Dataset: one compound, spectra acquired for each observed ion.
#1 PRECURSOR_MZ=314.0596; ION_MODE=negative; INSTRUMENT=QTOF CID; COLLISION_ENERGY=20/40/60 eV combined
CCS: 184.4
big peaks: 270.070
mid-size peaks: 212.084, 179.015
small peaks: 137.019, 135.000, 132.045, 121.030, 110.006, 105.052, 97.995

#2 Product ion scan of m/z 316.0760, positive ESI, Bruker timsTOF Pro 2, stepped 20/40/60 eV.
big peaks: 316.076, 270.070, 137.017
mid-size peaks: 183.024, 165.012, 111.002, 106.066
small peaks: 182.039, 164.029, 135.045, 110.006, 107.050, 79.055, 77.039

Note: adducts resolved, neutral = 315.0669 from 314.0596 as [M-H]-, 315.0687 from 316.0760 as [M+H]+.
Question: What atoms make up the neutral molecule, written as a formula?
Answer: C15H13N3O3S
Question: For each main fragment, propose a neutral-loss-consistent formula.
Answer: from the [M-H]- precursor, 270.070 C14H12N3OS-, 137.019 C6H5N2S-
Question: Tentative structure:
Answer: O=C(Cc1cn2ccsc2n1)NC(C(=O)O)c1ccccc1
